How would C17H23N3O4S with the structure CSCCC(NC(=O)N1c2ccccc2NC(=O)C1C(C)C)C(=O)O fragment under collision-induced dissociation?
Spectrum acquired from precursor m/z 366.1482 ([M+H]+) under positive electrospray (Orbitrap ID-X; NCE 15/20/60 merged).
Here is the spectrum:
peak(119.0602, 33.2) <C7H7N2+>; peak(133.0395, 21.1) <C7H5N2O+>; peak(135.0551, 17.7) <C7H7N2O+>; peak(147.0552, 20.0) <C8H7N2O+>; peak(163.1229, 25.6) <C10H15N2+>; peak(191.1178, 100.0) <C11H15N2O+>; peak(272.1392, 26.6) <C15H18N3O2+>; peak(320.1427, 17.1) <C16H22N3O2S+>
